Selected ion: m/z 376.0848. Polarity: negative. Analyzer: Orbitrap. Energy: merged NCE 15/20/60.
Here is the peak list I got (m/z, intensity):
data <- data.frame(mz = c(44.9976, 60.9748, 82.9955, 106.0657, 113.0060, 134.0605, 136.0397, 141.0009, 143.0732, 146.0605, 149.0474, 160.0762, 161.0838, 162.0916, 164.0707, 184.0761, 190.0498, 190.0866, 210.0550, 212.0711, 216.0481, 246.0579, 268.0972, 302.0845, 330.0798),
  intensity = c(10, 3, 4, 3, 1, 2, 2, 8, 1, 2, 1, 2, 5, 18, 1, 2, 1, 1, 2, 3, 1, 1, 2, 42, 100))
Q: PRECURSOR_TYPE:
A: [M+HCOO]-
Q: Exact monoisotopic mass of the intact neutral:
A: 331.0878
Q: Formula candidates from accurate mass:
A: C9H21N3O6S2 (-1.8 ppm), C11H22ClNO6S (+2.9 ppm), C17H17NO4S (-3.7 ppm), C13H13N7O2S (+4.4 ppm); 36 CHNOPSFCl formulas within 5 ppm
Q: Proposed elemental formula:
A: C17H17NO4S
Q: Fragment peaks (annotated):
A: 330.0798 C17H16NO4S-, 302.0845 C16H16NO3S-, 162.0916 C10H12NO-
Q: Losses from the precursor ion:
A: CH2O2 (formic acid from the adduct) to 330.0798
Q: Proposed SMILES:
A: CCC(=O)Nc1cc(C(=O)OCC(=O)c2cccs2)ccc1C
